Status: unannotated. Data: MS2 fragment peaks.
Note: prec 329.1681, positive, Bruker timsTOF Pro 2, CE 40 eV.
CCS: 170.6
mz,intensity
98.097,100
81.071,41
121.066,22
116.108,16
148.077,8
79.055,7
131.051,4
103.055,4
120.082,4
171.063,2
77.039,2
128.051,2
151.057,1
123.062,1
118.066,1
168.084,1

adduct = [M+H]+
formula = C16H22F2N2O3
smiles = O=C(NCCc1ccccc1OC(F)F)NC1CCCCC1O
name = 1-{2-[2-(difluoromethoxy)phenyl]ethyl}-3-(2-hydroxycyclohexyl)urea
